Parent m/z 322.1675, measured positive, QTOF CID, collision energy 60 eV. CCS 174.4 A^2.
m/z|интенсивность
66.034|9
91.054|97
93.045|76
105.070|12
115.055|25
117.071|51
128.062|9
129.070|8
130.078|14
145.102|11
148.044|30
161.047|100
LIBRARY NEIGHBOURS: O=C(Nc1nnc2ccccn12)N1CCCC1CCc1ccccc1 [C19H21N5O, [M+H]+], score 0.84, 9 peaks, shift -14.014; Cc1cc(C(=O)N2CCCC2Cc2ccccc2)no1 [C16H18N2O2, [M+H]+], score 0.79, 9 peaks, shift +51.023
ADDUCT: [M+H]+
NEUTRAL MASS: 321.1590
FORMULA: C18H19N5O
DIAGNOSTIC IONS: 91.054 = benzyl/tropylium
RDBE: 12
SMILES: O=C(Nc1nnc2ccccn12)N1CCC(Cc2ccccc2)C1
NAME: 3-benzyl-N-{[1,2,4]triazolo[4,3-a]pyridin-3-yl}pyrrolidine-1-carboxamide
